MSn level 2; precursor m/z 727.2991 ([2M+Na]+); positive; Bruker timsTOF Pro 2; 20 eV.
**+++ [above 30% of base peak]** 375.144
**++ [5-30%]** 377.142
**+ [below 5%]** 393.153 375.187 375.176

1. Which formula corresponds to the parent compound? C18H25ClN2O3
2. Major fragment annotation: 375.144 C18H25ClN2NaO3+
3. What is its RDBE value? 7
